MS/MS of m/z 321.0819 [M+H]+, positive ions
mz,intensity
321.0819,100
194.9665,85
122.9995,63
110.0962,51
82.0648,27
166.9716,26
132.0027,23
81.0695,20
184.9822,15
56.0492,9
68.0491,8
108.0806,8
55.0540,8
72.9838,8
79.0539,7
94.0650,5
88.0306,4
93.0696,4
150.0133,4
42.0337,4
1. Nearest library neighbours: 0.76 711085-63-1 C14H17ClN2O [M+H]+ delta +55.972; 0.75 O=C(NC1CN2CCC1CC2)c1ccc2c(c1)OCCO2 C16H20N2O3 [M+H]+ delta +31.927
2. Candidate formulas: C14H10F6N2 (-0.6 ppm), C16H17ClN2OS (-1.2 ppm), C9H17FO11 (-2.7 ppm); 35 CHNOPSFCl formulas within 5 ppm
3. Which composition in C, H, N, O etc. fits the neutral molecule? C16H17ClN2OS
4. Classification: Benzothiophenes / 1-benzothiophenes
5. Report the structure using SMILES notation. O=C(NC1CN2CCC1CC2)c1cc2cccc(Cl)c2s1
6. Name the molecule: Encenicline
7. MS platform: Orbitrap ID-X, MSn scans merged into one pseudo-MS2
8. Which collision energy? stepped or merged NCE 20/40/60
